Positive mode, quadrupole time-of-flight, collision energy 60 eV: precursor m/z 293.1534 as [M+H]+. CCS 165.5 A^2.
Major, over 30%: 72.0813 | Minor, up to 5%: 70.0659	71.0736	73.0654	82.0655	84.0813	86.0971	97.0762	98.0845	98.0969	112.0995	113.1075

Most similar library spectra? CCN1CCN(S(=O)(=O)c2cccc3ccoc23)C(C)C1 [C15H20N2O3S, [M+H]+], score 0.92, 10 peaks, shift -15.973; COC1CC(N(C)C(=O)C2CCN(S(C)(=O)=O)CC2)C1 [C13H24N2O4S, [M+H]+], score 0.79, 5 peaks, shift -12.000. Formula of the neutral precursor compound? C12H24N2O4S. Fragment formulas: 112.0995 C6H12N2+; 84.0813 C5H10N+; 72.0813 C4H10N+. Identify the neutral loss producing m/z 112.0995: C6H13O4S. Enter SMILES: COC(=O)C(C)CS(=O)(=O)N1CCN(C)C(C)C1C. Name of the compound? methyl 2-methyl-3-[(2,3,4-trimethylpiperazin-1-yl)sulfonyl]propanoate.
